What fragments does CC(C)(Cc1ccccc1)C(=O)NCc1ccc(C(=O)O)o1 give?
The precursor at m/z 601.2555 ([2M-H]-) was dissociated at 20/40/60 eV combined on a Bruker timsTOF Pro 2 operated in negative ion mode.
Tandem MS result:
# MZ | Rel. Int. | annotation
96.0454 | 11 | C5H6NO-
176.1061 | 5 | C11H14NO-
200.1046 | 3 | 
200.1080 | 2 | 
238.1227 | 4 | C16H16NO-
256.1352 | 89 | C16H18NO2-
300.1259 | 100 | C17H18NO4-
CCS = 240.8
